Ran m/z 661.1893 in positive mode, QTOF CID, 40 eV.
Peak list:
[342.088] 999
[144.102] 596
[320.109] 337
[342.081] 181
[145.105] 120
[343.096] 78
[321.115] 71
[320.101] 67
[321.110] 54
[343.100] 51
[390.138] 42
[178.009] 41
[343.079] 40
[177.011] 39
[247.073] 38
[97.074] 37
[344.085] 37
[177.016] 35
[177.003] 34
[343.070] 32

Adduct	[2M+Na]+
Formula	C15H17N3O3S
Fragments	144.102 C7H14NO2+
Groups	ester, amide, methoxy, pyridine, pyrrolidine, thiophene
Smiles	COC(=O)CC1CCCN1C(=O)c1sc2ncccc2c1N
Name	methyl 2-(1-{3-aminothieno[2,3-b]pyridine-2-carbonyl}pyrrolidin-2-yl)acetate
